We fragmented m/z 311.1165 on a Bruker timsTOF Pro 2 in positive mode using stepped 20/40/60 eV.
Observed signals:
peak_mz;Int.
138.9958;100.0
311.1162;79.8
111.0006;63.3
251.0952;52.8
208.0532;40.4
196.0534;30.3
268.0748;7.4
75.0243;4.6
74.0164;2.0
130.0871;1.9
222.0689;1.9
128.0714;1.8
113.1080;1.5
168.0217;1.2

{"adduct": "[M+H]+", "formula": "C15H19ClN2O3", "smiles": "O=C(O)CCN1CCCN(C(=O)c2cccc(Cl)c2)CC1"}
